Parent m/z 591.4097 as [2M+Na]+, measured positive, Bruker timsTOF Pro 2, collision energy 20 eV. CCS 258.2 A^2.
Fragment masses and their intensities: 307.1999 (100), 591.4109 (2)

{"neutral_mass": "284.2100", "formula": "C15H28N2O3", "fragments": "307.1999 C15H28N2NaO3+"}
